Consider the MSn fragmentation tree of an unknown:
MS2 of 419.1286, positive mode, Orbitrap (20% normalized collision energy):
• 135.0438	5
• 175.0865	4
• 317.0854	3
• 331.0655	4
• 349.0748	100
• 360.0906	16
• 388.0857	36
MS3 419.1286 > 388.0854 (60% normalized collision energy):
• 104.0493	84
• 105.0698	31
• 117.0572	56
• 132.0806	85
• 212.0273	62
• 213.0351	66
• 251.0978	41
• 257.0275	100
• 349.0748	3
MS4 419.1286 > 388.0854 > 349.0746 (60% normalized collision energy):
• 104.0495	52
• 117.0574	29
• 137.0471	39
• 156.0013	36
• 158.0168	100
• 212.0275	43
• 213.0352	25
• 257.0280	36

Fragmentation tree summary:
C20H21ClFN4O3+ -(CH5N)-> C19H16ClFN3O3+ -(C2HN)-> C17H15ClFN2O3+
ADDUCT	[M+H]+
FORMULA	C20H20ClFN4O3
SMILES	CNC(=O)CNC(=O)c1cccc(NC2CCN(c3ccc(Cl)c(F)c3)C2=O)c1
